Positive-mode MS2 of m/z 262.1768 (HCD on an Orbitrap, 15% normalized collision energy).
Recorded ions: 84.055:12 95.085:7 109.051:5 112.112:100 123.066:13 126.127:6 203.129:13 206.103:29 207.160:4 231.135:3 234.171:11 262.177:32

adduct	[M+H]+
formula	C12H19N7
fragments	126.127 C8H16N+; 112.112 C7H14N+; 95.085 C7H11+
smiles	N(C)C1(CNc2nccn3nnnc23)CCCCC1
